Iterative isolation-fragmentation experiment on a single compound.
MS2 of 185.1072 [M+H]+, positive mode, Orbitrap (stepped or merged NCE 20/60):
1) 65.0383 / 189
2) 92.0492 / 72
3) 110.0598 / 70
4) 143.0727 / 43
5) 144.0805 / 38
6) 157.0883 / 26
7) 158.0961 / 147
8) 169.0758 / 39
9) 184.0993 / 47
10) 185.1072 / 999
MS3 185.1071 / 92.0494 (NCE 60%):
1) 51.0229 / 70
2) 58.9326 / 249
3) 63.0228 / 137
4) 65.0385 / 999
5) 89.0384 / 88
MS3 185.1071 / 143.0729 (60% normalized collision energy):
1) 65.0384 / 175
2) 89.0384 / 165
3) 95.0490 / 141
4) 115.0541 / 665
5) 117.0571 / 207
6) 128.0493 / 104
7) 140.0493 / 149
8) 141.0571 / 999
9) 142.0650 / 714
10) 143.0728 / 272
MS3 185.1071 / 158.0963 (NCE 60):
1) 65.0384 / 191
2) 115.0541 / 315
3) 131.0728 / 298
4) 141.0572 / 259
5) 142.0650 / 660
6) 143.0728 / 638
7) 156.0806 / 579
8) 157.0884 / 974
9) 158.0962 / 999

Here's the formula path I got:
C12H13N2+, minus C6H7N gives C6H6N+
C12H13N2+, minus C2H4N gives C10H9N+
C12H13N2+, minus CHN gives C11H12N+
{"formula": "C12H12N2", "name": "5,5'-Dimethyl-2,2'-bipyridine", "smiles": "Cc1ccc(-c2ccc(C)cn2)nc1"}
